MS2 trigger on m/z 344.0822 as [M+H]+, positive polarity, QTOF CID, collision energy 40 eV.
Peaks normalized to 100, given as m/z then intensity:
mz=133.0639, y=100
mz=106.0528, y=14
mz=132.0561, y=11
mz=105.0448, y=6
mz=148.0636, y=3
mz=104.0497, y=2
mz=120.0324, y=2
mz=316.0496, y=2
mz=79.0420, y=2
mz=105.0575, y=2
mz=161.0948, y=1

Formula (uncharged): C15H13N5O3S. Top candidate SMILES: CCc1noc2ncc(S(=O)(=O)Nc3ccc4cn[nH]c4c3)cc12.
